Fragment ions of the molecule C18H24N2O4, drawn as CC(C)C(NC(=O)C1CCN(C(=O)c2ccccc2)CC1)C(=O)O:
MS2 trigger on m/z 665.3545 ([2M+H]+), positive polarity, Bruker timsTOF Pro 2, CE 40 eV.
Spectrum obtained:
faint, 0-5%	105.034 [C7H5O+], 121.065 [C8H9O+], 315.171 [C18H23N2O3+], 148.048
moderate, 5-30%	165.104 [C9H13N2O+], 287.176 [C17H23N2O2+], 216.102 [C13H14NO2+]
intense, 30-100%	333.182 [C18H25N2O4+]
Ion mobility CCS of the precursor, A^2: 255.7
